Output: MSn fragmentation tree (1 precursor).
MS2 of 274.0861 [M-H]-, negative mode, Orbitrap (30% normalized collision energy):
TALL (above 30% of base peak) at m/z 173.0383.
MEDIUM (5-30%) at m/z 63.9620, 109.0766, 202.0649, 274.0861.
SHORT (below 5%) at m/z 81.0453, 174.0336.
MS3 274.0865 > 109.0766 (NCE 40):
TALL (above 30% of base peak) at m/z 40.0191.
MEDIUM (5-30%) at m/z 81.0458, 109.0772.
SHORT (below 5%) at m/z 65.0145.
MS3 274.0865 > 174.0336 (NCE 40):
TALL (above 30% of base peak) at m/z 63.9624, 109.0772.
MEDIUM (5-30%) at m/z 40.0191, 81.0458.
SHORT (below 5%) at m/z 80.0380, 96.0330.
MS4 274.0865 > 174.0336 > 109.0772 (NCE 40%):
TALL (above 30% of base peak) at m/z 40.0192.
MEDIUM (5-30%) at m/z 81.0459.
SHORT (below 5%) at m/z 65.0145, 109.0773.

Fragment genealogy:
C10H16N3O4S- -(C4H7NO4S)-> C6H9N2-
C10H16N3O4S- -(C5H8O2)-> C5H8N3O2S-
1. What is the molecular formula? C10H17N3O4S
2. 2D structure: CCn1cc(S(=O)(=O)N(C)C(C)C(=O)O)nc1C
